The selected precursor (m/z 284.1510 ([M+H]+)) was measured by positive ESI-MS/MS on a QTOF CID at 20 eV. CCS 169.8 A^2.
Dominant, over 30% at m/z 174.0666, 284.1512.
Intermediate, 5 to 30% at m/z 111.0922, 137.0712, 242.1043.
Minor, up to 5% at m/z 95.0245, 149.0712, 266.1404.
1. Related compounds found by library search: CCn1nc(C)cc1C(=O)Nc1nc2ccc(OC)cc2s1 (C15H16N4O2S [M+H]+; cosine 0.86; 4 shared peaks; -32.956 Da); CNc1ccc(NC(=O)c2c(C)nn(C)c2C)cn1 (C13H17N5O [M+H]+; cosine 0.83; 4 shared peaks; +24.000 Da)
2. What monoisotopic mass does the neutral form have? 283.1433
3. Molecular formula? C15H17N5O
4. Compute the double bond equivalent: 10
5. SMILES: CCCn1nccc1C(=O)Nc1nc2ccccc2n1C
